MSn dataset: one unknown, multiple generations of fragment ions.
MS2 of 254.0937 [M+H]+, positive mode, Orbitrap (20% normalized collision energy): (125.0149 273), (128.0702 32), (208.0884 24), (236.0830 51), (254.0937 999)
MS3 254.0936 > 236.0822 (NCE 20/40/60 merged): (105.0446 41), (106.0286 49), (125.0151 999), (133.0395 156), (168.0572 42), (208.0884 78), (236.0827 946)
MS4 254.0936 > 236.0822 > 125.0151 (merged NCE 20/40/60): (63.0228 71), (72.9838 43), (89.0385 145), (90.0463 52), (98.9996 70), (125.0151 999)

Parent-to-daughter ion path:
C13H17ClNO2+ -(H2O)-> C13H15ClNO+ -(C6H9NO)-> C7H6Cl+
MolecularFormula: C13H16ClNO2. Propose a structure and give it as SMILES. O=C(O)C1CCCN(Cc2ccccc2Cl)C1.
